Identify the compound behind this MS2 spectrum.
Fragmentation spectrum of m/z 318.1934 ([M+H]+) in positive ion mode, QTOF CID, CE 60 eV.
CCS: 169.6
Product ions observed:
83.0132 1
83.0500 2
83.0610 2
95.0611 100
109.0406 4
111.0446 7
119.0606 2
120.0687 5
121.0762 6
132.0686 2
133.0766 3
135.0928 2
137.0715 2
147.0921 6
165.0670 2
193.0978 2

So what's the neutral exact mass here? 317.1852
Identify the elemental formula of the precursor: C16H24N5O2+
Main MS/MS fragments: 147.0921 C9H11N2+; 121.0762 C7H9N2+; 120.0687 C7H8N2+; 111.0446 C6H7O2+; 109.0406 C5H5N2O+; 95.0611 C5H7N2+
Can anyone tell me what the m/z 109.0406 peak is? C5H5N2O+
Neutral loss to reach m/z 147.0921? C7H13N3O2
Q: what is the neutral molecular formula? C16H23N5O2
From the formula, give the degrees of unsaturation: 8
Can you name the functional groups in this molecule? amide; imidazole; pyrazole
Structure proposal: CN(Cc1cnn(C)c1)C(=O)C1CCCOC1c1nccn1C
